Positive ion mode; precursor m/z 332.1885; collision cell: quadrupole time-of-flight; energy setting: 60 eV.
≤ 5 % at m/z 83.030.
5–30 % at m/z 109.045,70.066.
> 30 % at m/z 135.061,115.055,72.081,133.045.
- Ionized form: [M+H]+
- Candidate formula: C17H22FN5O
- Major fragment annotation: 135.061 C9H8F+; 133.045 C9H6F+; 115.055 C9H7+; 109.045 C7H6F+; 72.081 C4H10N+; 70.066 C4H8N+
- Fingerprint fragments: 109.045 = fluorobenzyl
- how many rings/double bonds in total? 9
- Structure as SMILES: CN(C)CCn1cc(NC(=O)NC2CCc3cc(F)ccc32)cn1
